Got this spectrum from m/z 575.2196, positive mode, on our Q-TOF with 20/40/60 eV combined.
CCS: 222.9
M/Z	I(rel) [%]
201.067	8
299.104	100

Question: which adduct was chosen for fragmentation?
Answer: [2M+Na]+
Question: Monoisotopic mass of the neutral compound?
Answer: 276.1144
Question: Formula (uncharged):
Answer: C11H20N2O4S
